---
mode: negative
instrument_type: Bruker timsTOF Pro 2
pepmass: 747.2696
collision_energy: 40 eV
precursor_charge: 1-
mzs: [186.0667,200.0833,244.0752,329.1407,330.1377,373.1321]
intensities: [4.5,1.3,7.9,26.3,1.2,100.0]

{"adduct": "[2M-H]-", "formula": "C21H18N4O3", "precursor_ion": "C42H35N8O6-", "fragments": "373.1321 C21H17N4O3-, 329.1407 C20H17N4O-, 244.0752 C17H10NO-, 186.0667 C10H8N3O-", "rdbe": "15", "smiles": "O=C(NC(Cc1c[nH]c2ccccc12)C(=O)O)c1ccc(-n2cccn2)cc1"}
